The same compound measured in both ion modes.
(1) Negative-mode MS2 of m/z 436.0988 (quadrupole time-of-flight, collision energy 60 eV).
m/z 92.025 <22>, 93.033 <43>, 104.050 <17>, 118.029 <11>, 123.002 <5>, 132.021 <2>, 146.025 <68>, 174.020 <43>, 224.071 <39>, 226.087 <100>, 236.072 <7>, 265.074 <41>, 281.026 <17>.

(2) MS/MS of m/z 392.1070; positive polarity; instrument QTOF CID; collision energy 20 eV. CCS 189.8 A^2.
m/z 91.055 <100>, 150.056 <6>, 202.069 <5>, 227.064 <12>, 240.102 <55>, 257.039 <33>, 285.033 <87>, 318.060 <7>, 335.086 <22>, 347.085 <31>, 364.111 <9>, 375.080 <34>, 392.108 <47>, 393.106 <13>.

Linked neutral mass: 391.1006 from 436.0988 as [M+HCOO]-; 391.0997 from 392.1070 as [M+H]+
FORMULA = C21H17N3O3S
FRAGMENTS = from the [M+HCOO]- precursor, 226.087 C14H12NO2-; 146.025 C8H4NO2-; 118.029 C7H4NO-; 104.050 C7H6N-; 93.033 C6H5O-
NAME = N-benzyl-3-{[3-(thiophen-3-yl)-1,2,4-oxadiazol-5-yl]methoxy}benzamide
SMILES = O=C(NCc1ccccc1)c1cccc(OCc2nc(-c3ccsc3)no2)c1
